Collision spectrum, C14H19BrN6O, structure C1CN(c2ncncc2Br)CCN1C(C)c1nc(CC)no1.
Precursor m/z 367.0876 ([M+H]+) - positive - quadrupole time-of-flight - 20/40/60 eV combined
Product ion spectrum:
146.0716; 3% C8H8N3+
156.9401; 6% C4H2BrN2+
172.9715; 8%
197.9667; 2% C6H5BrN3+
199.9819; 35% C6H7BrN3+
225.9974; 37% C8H9BrN3+
269.0398; 100% C10H14BrN4+
367.0874; 6% C14H20BrN6O+
CCS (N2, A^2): 180.7
